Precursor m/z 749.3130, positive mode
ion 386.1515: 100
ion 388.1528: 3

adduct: [2M+Na]+
formula: C18H25N3O3S
precursor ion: C36H50N6NaO6S2+
instrument: Bruker timsTOF Pro 2
collision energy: 20 eV
ccs: 273.5
